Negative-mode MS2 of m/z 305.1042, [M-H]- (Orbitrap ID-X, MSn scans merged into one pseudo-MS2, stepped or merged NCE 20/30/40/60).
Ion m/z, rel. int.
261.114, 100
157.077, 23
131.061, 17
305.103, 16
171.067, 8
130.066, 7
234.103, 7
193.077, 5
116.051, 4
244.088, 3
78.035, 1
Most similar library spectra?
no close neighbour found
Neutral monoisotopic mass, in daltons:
306.1117
Composition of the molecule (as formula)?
C17H14N4O2
Which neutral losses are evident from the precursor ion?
CO2 (carbon dioxide) to 261.114
Annotated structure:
Cc1ccc(C(=O)O)cc1Nc1nccc(-c2cccnc2)n1
